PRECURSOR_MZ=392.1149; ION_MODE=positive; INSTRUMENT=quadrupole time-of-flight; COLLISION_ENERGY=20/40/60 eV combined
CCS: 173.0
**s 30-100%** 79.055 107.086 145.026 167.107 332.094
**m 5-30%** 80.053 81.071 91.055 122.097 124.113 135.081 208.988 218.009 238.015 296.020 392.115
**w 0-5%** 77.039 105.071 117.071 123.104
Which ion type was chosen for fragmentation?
[M+H]+
What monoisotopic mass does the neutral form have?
391.1065
What's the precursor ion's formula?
C17H21F3NO4S+
Fragment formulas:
332.094 C15H17F3NO2S+, 167.107 C10H15O2+, 145.026 C7H4F3+, 135.081 C9H11O+, 107.086 C8H11+
Assign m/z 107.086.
C8H11+
What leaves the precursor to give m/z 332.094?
C2H4O2
Top-ranked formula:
C17H20F3NO4S
Ring/double-bond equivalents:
7
Substructures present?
ester, methoxy, sulfonamide, benzene ring, pyrrolidine, trifluoromethyl
Suggested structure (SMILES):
COC(=O)C1CC2CCCCC2N1S(=O)(=O)c1ccccc1C(F)(F)F
